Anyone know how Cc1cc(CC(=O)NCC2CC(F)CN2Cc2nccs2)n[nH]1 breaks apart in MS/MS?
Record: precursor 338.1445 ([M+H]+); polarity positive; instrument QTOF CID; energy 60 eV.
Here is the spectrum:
MZ = 68.0505,80.0504,82.0661,86.0067,88.0563,93.0579,94.0656,95.0609,98.0065,102.0718,111.0923,112.0222,114.0721,123.0558,131.0983,224.1204
Abund = 3,6,17,4,6,2,34,100,40,44,5,6,19,33,7,3
annotation = C4H6N+,-,C5H8N+,-,C4H7FN+,-,C6H8N+,C5H7N2+,-,C5H9FN+,C6H11N2+,-,C6H9FN+,C6H7N2O+,C6H12FN2+,C11H15FN3O+
Ion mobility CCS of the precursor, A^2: 177.0
